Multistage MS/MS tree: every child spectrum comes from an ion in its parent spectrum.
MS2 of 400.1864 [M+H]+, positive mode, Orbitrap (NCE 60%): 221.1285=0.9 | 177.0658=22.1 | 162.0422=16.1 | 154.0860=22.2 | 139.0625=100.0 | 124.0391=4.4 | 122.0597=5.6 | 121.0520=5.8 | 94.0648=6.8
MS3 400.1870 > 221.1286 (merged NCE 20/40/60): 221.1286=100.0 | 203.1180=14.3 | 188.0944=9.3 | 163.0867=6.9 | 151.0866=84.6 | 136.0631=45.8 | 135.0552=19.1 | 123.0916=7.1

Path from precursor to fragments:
C21H26N3O5+ -(C9H9NO3)-> C12H17N2O2+
Q: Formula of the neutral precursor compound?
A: C21H25N3O5
Q: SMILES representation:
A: COc1cccc(NC(=O)Nc2ccc3c(c2)N(C)C(=O)C(C)(C)CO3)c1OC
